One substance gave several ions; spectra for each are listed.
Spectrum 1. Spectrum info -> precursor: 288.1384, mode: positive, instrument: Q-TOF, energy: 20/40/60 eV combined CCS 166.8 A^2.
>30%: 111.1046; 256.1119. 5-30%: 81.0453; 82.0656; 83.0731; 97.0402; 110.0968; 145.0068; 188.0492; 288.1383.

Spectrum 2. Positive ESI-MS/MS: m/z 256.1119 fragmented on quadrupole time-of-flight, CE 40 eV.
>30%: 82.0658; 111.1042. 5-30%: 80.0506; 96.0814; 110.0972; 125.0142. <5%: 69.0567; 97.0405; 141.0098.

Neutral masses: 287.1311 from 288.1384 as [M+H]+, 287.1308 from 256.1119 as [M+H-CH3OH]+.
Which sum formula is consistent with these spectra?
C12H21N3O3S
Determine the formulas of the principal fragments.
from the [M+H]+ precursor, 256.1119 C11H18N3O2S+; 145.0068 C4H5N2O2S+; 111.1046 C7H13N+; 110.0968 C7H12N+; 82.0656 C5H8N+
Suggested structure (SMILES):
COCC1CCCN(S(=O)(=O)c2ccnn2C)CC1
